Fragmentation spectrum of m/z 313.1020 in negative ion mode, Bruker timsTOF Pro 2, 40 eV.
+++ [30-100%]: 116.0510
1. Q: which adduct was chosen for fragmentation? [M-H]-
2. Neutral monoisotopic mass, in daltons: 314.1089
3. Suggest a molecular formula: C17H18N2O2S
4. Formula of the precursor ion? C17H17N2O2S-
5. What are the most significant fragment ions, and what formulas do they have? 116.0510 C8H6N-
6. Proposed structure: C(c1ccc(C#N)cc1)S(=O)(=O)N(C)Cc1ccccc1C
